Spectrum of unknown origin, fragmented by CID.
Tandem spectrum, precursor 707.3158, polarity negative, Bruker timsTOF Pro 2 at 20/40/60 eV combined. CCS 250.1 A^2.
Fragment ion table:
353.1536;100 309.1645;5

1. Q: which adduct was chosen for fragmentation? [2M-H]-
2. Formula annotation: C17H26N2O4S
3. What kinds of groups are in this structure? carboxylic acid, tertiary amine, sulfonamide, benzene ring, piperazine
4. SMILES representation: CC(C)(CCN1CCN(S(=O)(=O)c2ccccc2)CC1)CC(=O)O
